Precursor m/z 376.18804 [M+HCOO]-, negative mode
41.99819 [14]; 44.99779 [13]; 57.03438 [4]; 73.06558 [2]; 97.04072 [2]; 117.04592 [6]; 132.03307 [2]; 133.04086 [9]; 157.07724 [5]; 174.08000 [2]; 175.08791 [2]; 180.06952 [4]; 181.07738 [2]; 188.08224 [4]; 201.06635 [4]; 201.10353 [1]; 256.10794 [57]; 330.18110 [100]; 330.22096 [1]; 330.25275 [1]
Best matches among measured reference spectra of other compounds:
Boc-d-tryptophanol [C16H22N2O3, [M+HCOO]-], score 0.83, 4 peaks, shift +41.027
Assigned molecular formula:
C18H25N3O3
For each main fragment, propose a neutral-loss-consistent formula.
330.18110 C18H24N3O3-, 133.04086 C7H5N2O-, 117.04592 C7H5N2-, 44.99779 CHO2-, 41.99819 CNO-
Any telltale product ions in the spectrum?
41.99819 = cyanate
List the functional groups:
amide; aniline nitrogen; carbamate; benzene ring
SMILES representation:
CC(C)(C)OC(=O)N1CC(Nc2ccccc2NC(=O)C2CC2)C1
MS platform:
Orbitrap ID-X
CE:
merged NCE 15/20/60
